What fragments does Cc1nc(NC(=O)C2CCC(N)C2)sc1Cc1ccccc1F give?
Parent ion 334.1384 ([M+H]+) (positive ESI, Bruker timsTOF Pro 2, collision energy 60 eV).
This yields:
Abundant (30-100%): 109.046	223.071. Less abundant (5-30%): 83.030	112.077	146.054. Low abundance (0-5%): 114.025	127.055	147.061	148.062	153.018.
